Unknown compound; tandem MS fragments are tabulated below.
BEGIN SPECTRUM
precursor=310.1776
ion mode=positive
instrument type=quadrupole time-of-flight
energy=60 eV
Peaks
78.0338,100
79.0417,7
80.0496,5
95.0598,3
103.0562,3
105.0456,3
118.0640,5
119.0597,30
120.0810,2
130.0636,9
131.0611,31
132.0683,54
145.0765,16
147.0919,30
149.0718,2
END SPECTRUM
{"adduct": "[M+H]+", "formula": "C16H19N7", "smiles": "n1c(CC)cc(NC2CCN(c3ccccn3)C2)n2ncnc12"}
